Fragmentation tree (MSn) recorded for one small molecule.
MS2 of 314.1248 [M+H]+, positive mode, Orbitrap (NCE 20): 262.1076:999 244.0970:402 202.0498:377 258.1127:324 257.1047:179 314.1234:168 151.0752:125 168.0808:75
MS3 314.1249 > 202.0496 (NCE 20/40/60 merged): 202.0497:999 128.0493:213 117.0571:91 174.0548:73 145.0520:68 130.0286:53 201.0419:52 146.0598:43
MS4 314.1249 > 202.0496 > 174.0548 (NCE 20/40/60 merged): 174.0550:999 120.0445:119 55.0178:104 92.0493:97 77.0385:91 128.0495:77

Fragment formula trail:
C15H16N5O3+ -(C4H8N4)-> C11H8NO3+ -(CO)-> C10H8NO2+
- Molecular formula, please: C15H15N5O3
- What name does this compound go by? 1-butyl-4-hydroxy-3-(1H-tetraazol-5-ylcarbonyl)-2(1H)-quinolinone
- Please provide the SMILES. CCCCn1c(=O)c(C(=O)c2nn[nH]n2)c(O)c2ccccc21
